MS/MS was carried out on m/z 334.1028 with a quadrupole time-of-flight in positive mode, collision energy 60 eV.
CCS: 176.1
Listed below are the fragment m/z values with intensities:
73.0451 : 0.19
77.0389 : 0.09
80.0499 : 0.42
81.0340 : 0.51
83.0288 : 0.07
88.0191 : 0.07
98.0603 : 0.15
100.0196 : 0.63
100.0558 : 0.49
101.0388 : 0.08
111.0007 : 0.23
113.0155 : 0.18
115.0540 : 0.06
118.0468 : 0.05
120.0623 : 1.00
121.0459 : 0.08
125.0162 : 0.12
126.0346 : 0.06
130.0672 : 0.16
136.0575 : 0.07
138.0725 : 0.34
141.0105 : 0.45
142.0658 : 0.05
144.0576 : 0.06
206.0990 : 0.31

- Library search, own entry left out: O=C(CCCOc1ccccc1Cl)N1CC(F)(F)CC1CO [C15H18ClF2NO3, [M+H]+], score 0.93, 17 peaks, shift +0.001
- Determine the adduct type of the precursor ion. [M+H]+
- So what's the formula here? C15H18ClF2NO3
- Parent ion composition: C15H19ClF2NO3+
- Major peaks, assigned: 141.0105 C7H6ClO+, 120.0623 C5H8F2N+, 100.0558 C5H7FN+, 100.0196 C4H3FNO+, 81.0340 C5H5O+
- Annotated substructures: amide; alcohol; benzene ring; pyrrolidine; aryl chloride
- Which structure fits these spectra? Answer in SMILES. c1cc(Cl)ccc1OCCCC(=O)N1CC(F)(F)CC1CO
- What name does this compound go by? 4-(4-chlorophenoxy)-1-[4,4-difluoro-2-(hydroxymethyl)pyrrolidin-1-yl]butan-1-one
